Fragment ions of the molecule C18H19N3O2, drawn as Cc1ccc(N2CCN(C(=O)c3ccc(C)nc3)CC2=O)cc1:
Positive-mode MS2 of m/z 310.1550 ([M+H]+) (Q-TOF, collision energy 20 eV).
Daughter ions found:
strong (>30%): 310.1558 [C18H20N3O2+] 120.0448 [C7H6NO+]
medium (5-30%): 146.0968 [C10H12N+] 134.0970 [C9H12N+] 282.1608 [C17H20N3O+] 253.1342 [C16H17N2O+]
weak (<5%): 92.0503 [C6H6N+] 137.0714 [C7H9N2O+] 163.0873 [C9H11N2O+]
